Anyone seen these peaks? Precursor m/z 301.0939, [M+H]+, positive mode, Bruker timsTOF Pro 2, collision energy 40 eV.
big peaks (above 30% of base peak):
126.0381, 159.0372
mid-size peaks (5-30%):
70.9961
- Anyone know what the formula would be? C12H14F2N4OS
- Structural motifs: amide, pyrazole, thiazole
- Which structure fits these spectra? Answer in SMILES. CCc1nc(CNC(=O)c2ccn(CC(F)F)n2)cs1
